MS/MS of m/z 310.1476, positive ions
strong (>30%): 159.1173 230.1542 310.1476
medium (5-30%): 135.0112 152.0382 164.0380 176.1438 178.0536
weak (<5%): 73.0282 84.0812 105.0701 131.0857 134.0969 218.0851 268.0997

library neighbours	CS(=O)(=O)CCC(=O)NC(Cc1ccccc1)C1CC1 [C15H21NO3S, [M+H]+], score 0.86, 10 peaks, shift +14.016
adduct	[M+H]+
formula	C16H23NO3S
precursor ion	C16H24NO3S+
fragments	230.1542 C15H20NO+; 178.0536 C6H12NO3S+; 176.1438 C12H18N+; 164.0380 C5H10NO3S+; 159.1173 C12H15+; 152.0382 C4H10NO3S+; 135.0112 C4H7O3S+; 134.0969 C9H12N+
smiles	c1ccc(C2CC(C)N(C(=O)CCS(C)(=O)=O)C2)c(C)c1
name	3-methanesulfonyl-1-[2-methyl-4-(2-methylphenyl)pyrrolidin-1-yl]propan-1-one
instrument	Bruker timsTOF Pro 2
collision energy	20 eV
ccs	176.4
